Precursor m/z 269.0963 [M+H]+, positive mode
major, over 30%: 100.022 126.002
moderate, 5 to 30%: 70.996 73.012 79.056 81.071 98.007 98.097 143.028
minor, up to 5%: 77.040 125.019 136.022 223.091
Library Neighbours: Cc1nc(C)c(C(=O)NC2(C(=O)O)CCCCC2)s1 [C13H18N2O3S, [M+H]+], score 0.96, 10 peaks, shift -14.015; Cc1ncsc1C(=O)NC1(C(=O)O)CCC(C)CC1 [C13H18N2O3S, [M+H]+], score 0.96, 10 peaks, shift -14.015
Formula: C12H16N2O3S
Fragments: 126.002 C5H4NOS+; 100.022 C4H6NS+; 98.097 C6H12N+; 98.007 C4H4NS+; 81.071 C6H9+
Smiles: C1CCC(NC(=O)c2scnc2C)(C(=O)O)CC1
Instrument: Bruker timsTOF Pro 2
Collision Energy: 60 eV
Ccs: 164.1
